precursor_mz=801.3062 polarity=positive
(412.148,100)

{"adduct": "[2M+Na]+", "formula": "C19H23N3O6", "fragments": "412.148 C19H23N3NaO6+", "instrument": "Bruker timsTOF Pro 2", "collision_energy": "40 eV", "ccs": "271.4"}
